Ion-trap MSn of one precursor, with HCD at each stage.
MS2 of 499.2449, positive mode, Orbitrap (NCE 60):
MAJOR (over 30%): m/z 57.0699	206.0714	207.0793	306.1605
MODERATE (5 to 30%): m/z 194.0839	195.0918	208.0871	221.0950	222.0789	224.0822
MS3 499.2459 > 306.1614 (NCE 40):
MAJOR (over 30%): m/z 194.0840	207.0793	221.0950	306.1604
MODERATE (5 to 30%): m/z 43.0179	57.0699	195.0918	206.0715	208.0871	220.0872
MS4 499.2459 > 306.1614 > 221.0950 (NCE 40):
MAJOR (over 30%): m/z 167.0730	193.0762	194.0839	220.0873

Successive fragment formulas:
C28H31N6O3+ -(C9H11N3O2)-> C19H20N3O+
- Adduct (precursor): [M+H]+
- Molecular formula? C28H30N6O3
- Which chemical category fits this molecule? 1,4-benzodiazepines
- Output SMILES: CNc1cccc(NC(=O)NC2N=C(c3ccccn3)c3ccccc3N(CC(=O)C(C)(C)C)C2=O)c1
- What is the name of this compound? Sograzepide
